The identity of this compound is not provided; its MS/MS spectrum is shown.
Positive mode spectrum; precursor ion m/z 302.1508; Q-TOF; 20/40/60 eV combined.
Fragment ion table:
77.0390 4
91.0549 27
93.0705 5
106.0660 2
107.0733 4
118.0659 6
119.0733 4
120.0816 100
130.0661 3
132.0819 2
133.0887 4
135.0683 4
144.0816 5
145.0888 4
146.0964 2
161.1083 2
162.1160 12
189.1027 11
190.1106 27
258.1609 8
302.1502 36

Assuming [M+H]+, what neutral mass results? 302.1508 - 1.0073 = 301.1435 Da.
Only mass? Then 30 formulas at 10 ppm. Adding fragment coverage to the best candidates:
C16H19N3O3 +2.9 ppm, 100%
C14H16FN7 -5.3 ppm, 97%
C10H20N7O2P +6.4 ppm, 100%
C9H16FN9O2 +8.1 ppm, 100%
C11H17F2N7O -9.1 ppm, 97%
Fragment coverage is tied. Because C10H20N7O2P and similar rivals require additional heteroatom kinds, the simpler C16H19N3O3 is chosen (+2.9 ppm; RDBE 9).
Candidate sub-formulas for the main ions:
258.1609 C15H20N3O+, loss of CO2
120.0816 C8H10N+, loss of C8H10N2O3
118.0659 C8H8N+, loss of C8H12N2O3
93.0705 C7H9+, loss of C9H11N3O3
91.0549 C7H7+, loss of C9H13N3O3
Fragment-to-structure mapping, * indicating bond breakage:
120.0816 *CN(*)c1ccc(C)cc1
118.0659 *CN(*)c1ccc(C)cc1
93.0705 *c1ccc(C)cc1
91.0549 *c1ccc(C)cc1
Top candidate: 3-[1-(4-methylphenyl)-2-oxopyrrolidin-3-yl]-5-propyl-2,3-dihydro-1,3,4-oxadiazol-2-one, C16H19N3O3, SMILES CCCc1nn(C2CCN(c3ccc(C)cc3)C2=O)c(=O)o1
